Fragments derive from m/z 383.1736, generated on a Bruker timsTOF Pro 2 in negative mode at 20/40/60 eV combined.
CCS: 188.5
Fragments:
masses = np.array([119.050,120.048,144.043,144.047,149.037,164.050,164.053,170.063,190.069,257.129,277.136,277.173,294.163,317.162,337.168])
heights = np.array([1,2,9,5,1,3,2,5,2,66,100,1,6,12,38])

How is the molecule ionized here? [M+HCOO]-. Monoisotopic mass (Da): 338.1754. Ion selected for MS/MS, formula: C17H24FN4O5-. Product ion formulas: 337.168 C16H22FN4O3-; 277.136 C15H18FN2O2-; 257.129 C15H17N2O2-. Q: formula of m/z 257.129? C15H17N2O2-. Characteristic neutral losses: CH2O2 (formic acid from the adduct) to 337.168. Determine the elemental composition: C16H23FN4O3. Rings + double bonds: 7. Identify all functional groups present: amide; tertiary amine; urea; benzene ring; morpholine; aryl fluoride. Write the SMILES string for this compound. NC(=O)NC(CC(=O)NCCN1CCOCC1)c1ccccc1F.
